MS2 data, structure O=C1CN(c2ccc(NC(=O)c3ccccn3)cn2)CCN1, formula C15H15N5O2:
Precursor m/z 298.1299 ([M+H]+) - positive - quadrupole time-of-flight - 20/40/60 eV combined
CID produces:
80.050[33%] [C5H6N+]
119.024[16%] [C6H3N2O+]
160.051[20%] [C8H6N3O+]
162.067[100%] [C8H8N3O+]
241.109[48%] [C13H13N4O+]
270.136[96%] [C14H16N5O+]
298.131[39%] [C15H16N5O2+]
Ion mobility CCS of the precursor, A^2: 174.5
